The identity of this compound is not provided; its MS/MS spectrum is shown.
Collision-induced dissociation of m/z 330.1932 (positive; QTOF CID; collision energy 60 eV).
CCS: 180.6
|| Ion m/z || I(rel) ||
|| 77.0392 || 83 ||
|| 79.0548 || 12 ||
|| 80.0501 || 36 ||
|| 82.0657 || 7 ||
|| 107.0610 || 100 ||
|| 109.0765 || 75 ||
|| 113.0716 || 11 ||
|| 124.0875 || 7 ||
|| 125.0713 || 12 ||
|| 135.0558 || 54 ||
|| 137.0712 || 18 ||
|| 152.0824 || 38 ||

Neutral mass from [M+H]+: 330.1932 - 1.0073 = 329.1859 Da.
Within 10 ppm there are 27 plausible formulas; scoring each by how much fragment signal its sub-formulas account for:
C17H23N5O2 +2.3 ppm, 100%
C12H24ClN9 +4.9 ppm, 100%
C12H21F2N9 -8.7 ppm, 100%
Candidates C17H23N5O2 and C12H24ClN9 share identical fragment coverage; final call C17H23N5O2 (+2.3 ppm, RDBE 9).
Main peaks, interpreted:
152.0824 C7H10N3O+, loss of C10H14N2O
137.0712 C7H9N2O+, loss of C10H15N3O
135.0558 C7H7N2O+, loss of C10H17N3O
125.0713 C6H9N2O+, loss of C11H15N3O
109.0765 C6H9N2+, loss of C11H15N3O2
107.0610 C6H7N2+, loss of C11H17N3O2
80.0501 C5H6N+, loss of C12H18N4O2
79.0548 C6H7+, loss of C11H17N5O2
77.0392 C6H5+, loss of C11H19N5O2
Rough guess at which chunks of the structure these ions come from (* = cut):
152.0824 *NC(=O)c1cc(C)nnc1C
137.0712 *C(=O)c1cc(C)nnc1C
135.0558 *C(=O)c1cc(C)nnc1C
125.0713 *C(*)Cc1nnc(CC)o1
What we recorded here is N-[(1S,3R)-3-[(5-ethyl-1,3,4-oxadiazol-2-yl)methyl]cyclopentyl]-3,6-dimethylpyridazine-4-carboxamide, with formula C17H23N5O2 and SMILES CCc1nnc(CC2CCC(NC(=O)c3cc(C)nnc3C)C2)o1.
